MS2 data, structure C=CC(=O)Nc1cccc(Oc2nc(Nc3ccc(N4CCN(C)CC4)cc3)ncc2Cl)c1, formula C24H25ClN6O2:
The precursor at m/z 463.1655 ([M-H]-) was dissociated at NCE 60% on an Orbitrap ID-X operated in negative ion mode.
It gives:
120.045;1.00 / 108.045;0.39 / 162.056;0.38 / 215.130;0.28 / 122.036;0.07 / 187.051;0.05 / 157.064;0.05 / 92.025;0.04
